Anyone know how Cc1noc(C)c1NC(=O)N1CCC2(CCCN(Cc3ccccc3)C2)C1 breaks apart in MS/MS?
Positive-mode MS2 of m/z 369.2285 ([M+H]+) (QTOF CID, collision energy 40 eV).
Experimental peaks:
small, <5%: 98.0971	138.0923	95.0862	110.0971	165.1032	122.0971. medium, 5-30%: 167.1188	134.0971	124.1130	231.1864. large, >30%: 91.0547	257.1659.
Collision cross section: 188.1
